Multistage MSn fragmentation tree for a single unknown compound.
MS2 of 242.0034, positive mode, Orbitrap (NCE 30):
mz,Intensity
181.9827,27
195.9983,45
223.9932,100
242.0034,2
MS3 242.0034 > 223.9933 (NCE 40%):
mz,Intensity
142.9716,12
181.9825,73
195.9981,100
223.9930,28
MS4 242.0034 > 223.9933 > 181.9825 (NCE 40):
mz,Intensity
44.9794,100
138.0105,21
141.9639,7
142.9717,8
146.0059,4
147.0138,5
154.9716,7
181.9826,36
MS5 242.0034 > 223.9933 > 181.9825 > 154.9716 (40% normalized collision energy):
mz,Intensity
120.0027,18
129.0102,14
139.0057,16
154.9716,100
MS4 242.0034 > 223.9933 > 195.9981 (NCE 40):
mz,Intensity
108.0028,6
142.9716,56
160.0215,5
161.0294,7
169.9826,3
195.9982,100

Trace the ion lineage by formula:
C10H9ClNO2S+ -(H2O)-> C10H7ClNOS+ -(C2H2O)-> C8H5ClNS+ -(CHN)-> C7H4ClS+
C10H9ClNO2S+ -(H2O)-> C10H7ClNOS+ -(CO)-> C9H7ClNS+
{"adduct": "[M+H]+", "formula": "C10H8ClNO2S", "smiles": "O=C(O)CCc1nc2cc(Cl)ccc2s1"}
